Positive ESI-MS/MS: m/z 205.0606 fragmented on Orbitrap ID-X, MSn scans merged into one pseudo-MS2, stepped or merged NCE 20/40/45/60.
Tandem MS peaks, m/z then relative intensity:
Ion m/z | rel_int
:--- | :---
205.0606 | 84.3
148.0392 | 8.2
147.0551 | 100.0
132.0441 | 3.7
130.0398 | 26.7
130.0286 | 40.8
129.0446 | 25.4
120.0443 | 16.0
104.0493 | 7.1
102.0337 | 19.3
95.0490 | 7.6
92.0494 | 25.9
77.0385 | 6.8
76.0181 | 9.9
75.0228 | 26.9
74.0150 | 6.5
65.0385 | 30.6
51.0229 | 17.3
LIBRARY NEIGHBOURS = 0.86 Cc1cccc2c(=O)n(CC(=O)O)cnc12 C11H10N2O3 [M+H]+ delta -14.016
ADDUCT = [M+H]+
FORMULA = C10H8N2O3
PRECURSOR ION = C10H9N2O3+
DIAGNOSTIC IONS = 77.0385 = phenyl
SMILES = O=C(O)Cn1cnc2ccccc2c1=O
